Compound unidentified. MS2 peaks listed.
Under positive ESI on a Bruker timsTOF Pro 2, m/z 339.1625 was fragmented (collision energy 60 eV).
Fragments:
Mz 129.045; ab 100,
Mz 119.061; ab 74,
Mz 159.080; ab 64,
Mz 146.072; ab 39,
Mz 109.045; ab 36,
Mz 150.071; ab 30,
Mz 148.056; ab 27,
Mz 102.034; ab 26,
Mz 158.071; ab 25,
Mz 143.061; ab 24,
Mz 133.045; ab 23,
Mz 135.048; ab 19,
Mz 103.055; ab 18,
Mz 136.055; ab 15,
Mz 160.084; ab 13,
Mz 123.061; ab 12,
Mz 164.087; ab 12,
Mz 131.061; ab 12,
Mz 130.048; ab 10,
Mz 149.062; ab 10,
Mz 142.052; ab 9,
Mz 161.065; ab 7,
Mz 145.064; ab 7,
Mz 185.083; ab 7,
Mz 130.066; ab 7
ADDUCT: [M+H]+
FORMULA: C19H19FN4O
SMILES: Nc1nc(CN2CCOC(c3cccc(F)c3)C2)nc2ccccc12
